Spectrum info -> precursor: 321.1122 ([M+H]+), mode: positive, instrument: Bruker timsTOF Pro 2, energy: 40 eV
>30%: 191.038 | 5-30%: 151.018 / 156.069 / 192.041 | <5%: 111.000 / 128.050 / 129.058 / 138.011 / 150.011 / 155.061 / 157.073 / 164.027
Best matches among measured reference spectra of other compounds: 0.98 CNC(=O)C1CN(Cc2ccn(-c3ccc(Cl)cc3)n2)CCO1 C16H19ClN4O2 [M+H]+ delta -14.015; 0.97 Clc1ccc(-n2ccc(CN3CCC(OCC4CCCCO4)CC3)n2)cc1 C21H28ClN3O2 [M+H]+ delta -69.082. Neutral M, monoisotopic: 320.1040. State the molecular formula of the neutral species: C15H17ClN4O2. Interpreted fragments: 191.038 C10H8ClN2+, 156.069 C10H8N2+, 155.061 C10H7N2+. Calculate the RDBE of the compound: 9. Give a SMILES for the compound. NC(=O)C1CN(Cc2ccn(-c3ccc(Cl)cc3)n2)CCO1. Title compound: 4-{[1-(4-chlorophenyl)-1H-pyrazol-3-yl]methyl}morpholine-2-carboxamide.
